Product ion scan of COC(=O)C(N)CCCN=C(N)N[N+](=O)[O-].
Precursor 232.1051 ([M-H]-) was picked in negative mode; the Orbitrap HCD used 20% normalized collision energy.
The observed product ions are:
```
85.9992,1.00
61.0039,0.22
67.0297,0.08
138.0670,0.04
110.0721,0.02
```
